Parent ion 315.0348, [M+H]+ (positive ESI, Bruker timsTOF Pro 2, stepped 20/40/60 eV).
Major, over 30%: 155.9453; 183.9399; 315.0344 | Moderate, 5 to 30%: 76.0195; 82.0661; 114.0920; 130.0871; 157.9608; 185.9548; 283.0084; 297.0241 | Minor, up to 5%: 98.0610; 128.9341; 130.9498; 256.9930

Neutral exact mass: 314.0266. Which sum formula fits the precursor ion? C12H16BrN2O3+. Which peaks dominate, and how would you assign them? 185.9548 C6H5BrNO+, 183.9399 C6H3BrNO+, 155.9453 C5H3BrN+. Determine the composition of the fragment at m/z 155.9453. C5H3BrN+. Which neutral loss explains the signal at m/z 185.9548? C6H11NO2. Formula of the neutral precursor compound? C12H15BrN2O3. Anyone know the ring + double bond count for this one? 6. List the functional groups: amide, alcohol, methoxy, pyridine, pyrrolidine, aryl bromide. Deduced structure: C1(CO)CC(OC)CN1C(=O)c1cncc(Br)c1. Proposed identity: [(2S,4R)-1-(5-bromopyridine-3-carbonyl)-4-methoxypyrrolidin-2-yl]methanol.
